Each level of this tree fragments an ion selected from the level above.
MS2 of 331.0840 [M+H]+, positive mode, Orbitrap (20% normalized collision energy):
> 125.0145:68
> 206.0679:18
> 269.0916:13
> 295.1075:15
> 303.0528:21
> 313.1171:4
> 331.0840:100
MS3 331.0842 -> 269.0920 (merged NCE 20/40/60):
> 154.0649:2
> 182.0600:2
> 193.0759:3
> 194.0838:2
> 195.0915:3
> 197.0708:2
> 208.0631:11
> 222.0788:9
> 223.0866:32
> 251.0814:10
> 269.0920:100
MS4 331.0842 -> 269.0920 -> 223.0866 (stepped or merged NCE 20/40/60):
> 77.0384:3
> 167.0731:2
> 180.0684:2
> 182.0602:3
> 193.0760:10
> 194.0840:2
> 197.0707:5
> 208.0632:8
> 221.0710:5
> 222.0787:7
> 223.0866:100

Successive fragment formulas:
C17H16ClN2O3+ -(C2H3Cl)-> C15H13N2O3+ -(CH2O2)-> C14H11N2O+
formula	C17H15ClN2O3
name	ethyl 8-[(4-chlorobenzyl)oxy]imidazo[1,2-a]pyridine-2-carboxylate
smiles	CCOC(=O)c1cn2cccc(OCc3ccc(Cl)cc3)c2n1
